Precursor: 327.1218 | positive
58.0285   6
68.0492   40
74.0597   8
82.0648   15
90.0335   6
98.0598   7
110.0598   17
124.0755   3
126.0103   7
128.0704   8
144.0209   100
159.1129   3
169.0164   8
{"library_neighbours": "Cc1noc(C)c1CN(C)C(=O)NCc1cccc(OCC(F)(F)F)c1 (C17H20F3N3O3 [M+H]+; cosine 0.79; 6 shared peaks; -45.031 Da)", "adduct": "[M+H]+", "neutral_mass": "326.1146", "formula": "C14H19ClN4O3", "fragments": "169.0164 C7H6ClN2O+; 128.0704 C6H10NO2+; 126.0103 C6H5ClN+; 110.0598 C6H8NO+; 98.0598 C5H8NO+; 82.0648 C5H8N+; 74.0597 C3H8NO+; 68.0492 C4H6N+", "rdbe": "7", "smiles": "CNC(=O)CC1CN(C(=O)NCc2ncccc2Cl)CC1O", "instrument": "Orbitrap ID-X", "collision_energy": "NCE 60"}
